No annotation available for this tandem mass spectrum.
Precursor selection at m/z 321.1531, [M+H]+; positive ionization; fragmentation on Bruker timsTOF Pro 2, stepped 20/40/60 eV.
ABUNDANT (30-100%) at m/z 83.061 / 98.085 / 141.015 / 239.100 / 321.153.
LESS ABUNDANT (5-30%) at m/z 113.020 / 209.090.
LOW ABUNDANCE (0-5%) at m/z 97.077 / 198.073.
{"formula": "C16H18F2N4O", "name": "4-(3,4-difluorobenzoyl)-1-methyl-2-(1-methyl-1H-imidazol-2-yl)piperazine", "smiles": "CN1CCN(C(=O)c2ccc(F)c(F)c2)CC1c1nccn1C"}
